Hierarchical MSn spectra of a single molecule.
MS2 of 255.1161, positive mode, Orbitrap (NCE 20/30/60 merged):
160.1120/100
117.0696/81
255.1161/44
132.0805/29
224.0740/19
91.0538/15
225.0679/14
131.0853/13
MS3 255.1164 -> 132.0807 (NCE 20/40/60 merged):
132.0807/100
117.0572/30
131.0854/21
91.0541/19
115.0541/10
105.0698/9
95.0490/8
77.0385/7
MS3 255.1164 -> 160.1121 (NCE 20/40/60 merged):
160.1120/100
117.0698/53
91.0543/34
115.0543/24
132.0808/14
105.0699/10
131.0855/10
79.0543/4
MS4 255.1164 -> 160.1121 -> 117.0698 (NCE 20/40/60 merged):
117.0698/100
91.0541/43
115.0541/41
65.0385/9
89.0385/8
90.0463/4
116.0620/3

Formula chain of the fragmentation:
C12H19N2O2S+ -(C3H9NO2S)-> C9H10N+
C12H19N2O2S+ -(CH5NO2S)-> C11H14N+ -(C2H5N)-> C9H9+
- What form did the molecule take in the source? [M+H]+
- What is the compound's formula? C12H18N2O2S
- SMILES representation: CNS(=O)(=O)N1CCCc2ccccc2CC1
